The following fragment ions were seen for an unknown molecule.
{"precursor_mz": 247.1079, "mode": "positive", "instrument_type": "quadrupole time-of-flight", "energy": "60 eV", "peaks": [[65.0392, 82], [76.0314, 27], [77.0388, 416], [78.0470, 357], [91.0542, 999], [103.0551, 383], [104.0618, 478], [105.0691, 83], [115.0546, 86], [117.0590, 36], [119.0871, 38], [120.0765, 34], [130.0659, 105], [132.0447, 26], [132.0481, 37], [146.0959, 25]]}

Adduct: [M+H]+
Formula: C13H14N2O3
Smiles: CC(C)c1ccc(-n2cc(O)c(C(=O)O)n2)cc1
Name: 4-hydroxy-1-[4-(propan-2-yl)phenyl]-1H-pyrazole-3-carboxylic acid
